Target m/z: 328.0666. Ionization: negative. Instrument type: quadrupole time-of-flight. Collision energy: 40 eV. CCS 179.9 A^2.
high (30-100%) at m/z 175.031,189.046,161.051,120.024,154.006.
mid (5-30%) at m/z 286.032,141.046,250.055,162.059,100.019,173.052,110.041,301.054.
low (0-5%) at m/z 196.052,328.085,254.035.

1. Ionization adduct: [M-H]-
2. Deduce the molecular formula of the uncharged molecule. C17H13ClFN3O
3. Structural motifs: amide; benzene ring; pyrazole; aryl fluoride; aryl chloride
4. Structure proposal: Cc1c(NC(=O)c2cccc(Cl)c2)cnn1-c1ccccc1F
